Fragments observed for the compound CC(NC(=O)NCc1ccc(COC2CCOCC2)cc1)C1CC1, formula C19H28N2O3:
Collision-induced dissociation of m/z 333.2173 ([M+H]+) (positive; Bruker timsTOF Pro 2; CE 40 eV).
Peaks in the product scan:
{"mzs": [86.0965,91.0544,93.0701,105.0702,118.0657,120.0813,146.0607,163.0872], "intensities": [67.7,33.4,48.4,100.0,17.7,70.3,90.3,22.5], "label": ["C5H12N+","C7H7+","C7H9+","C8H9+","C8H8N+","C8H10N+","C9H8NO+","C9H11N2O+"]}
Collision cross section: 189.3
